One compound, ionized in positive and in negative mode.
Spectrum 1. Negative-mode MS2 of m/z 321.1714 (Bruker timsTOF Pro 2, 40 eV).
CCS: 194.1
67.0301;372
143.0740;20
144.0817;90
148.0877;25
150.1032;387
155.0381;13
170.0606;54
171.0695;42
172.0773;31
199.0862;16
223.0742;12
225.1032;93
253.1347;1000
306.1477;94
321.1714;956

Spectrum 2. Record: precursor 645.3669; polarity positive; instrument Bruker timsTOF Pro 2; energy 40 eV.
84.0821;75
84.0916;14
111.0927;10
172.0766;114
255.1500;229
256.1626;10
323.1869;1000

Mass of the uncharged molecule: 322.1787 from 321.1714 as [M-H]-; 322.1798 from 645.3669 as [2M+H]+.
Question: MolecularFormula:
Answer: C19H22N4O
Question: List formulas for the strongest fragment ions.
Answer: from the [2M+H]+ precursor, 323.1869 C19H23N4O+, 255.1500 C16H19N2O+, 172.0766 C11H10NO+, 84.0821 C5H10N+
Question: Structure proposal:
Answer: CCc1cccc2c(C(=O)N3CCCC(n4ccnc4)C3)c[nH]c12
Question: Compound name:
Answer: 7-ethyl-3-[3-(1H-imidazol-1-yl)piperidine-1-carbonyl]-1H-indole
